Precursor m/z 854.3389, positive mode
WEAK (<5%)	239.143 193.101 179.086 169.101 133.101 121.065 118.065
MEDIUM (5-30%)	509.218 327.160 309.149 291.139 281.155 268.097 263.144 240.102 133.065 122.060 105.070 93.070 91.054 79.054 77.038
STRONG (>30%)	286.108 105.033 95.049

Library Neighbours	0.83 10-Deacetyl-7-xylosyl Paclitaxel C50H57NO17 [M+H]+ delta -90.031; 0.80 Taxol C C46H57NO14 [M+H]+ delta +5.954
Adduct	[M+H]+
Neutral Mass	853.3310
Formula	C47H51NO14
Fragments	286.108 C16H16NO4+, 105.033 C7H5O+, 95.049 C6H7O+
Diagnostic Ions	105.033 = benzoyl; 91.054 = benzyl/tropylium; 77.038 = phenyl
Class	Diterpenoids
Groups	ester; amide; ketone; alcohol; benzene ring
Smiles	O=C(C)OC1C(=O)C2(C)C(O)CC3OCC3(OC(C)=O)C2C(OC(=O)c2ccccc2)C2(O)CC(OC(=O)C(O)C(NC(=O)c3ccccc3)c3ccccc3)C(C)=C1C2(C)C
Name	7-Epitaxol
Instrument	Orbitrap ID-X
Collision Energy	stepped or merged NCE 15/20/60
